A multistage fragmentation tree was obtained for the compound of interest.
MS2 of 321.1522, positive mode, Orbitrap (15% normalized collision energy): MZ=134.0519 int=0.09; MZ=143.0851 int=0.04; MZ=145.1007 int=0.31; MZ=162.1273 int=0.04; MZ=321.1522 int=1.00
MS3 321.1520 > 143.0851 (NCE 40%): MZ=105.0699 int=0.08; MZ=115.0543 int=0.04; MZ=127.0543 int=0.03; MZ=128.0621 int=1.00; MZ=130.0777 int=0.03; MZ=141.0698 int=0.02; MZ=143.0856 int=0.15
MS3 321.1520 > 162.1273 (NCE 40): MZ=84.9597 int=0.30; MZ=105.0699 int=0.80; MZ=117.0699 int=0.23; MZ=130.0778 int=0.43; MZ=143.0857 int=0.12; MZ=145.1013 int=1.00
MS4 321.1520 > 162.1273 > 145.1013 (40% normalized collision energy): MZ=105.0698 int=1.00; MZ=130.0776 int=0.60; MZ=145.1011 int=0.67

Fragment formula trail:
C16H19F2N4O+ -(C5H8F2N4O)-> C11H11+
C16H19F2N4O+ -(C5H3F2N3O)-> C11H16N+ -(H3N)-> C11H13+
Question: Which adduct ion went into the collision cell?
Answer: [M+H]+
Question: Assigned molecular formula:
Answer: C16H18F2N4O
Question: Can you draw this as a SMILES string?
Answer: Cc1ccccc1CC1CN(C(=O)Nc2cnn(C(F)F)c2)C1
